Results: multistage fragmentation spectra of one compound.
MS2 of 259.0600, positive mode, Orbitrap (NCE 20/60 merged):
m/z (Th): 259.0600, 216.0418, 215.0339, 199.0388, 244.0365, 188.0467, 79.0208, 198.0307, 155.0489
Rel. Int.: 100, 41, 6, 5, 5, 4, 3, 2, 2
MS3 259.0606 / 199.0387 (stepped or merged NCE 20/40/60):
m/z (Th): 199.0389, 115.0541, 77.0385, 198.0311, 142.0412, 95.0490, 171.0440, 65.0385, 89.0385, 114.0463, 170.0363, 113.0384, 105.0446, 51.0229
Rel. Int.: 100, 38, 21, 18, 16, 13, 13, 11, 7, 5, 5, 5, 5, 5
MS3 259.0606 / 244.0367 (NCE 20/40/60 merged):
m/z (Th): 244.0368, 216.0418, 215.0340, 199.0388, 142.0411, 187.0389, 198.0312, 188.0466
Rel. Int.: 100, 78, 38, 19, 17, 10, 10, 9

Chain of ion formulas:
C14H11O5+, minus C2H4O2 gives C12H7O3+
C14H11O5+, minus CH3 gives C13H8O5+
adduct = [M+H]+
formula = C14H10O5
name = Gentisin
smiles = O(C)c1cc(O)c2c(=O)c3cc(O)ccc3oc2c1
main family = Gentianaceae
